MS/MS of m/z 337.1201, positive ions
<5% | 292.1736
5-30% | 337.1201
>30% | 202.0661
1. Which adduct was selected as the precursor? [M+H]+
2. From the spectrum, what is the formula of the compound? C17H13FN6O
3. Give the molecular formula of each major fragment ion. 202.0661 C12H9FNO+
4. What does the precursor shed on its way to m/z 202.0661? C5H5N5
5. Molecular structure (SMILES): Fc1cc(CNc2ncnc3[nH]ncc23)ccc1Oc1cccnc1
6. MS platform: Orbitrap ID-X
7. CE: NCE 20
